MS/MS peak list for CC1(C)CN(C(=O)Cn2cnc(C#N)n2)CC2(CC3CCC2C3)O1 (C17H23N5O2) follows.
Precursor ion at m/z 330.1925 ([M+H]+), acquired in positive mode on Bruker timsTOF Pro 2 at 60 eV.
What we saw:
[77.039,29]; [79.055,100]; [84.081,22]; [91.055,35]; [94.066,17]; [95.086,17]; [98.097,25]; [107.086,21]
CCS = 188.0
